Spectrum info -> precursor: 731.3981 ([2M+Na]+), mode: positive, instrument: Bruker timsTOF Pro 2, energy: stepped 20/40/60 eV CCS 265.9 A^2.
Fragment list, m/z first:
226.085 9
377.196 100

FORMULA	C20H26N4O2
PRECURSOR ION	C40H52N8NaO4+
FRAGMENTS	226.085 C12H13NNaO2+
RDBE	10
SMILES	CC(=O)N(CCc1ccccc1)CC(=O)N1CCC(c2nccn2C)C1
NAME	N-{2-[3-(1-methyl-1H-imidazol-2-yl)pyrrolidin-1-yl]-2-oxoethyl}-N-(2-phenylethyl)acetamide
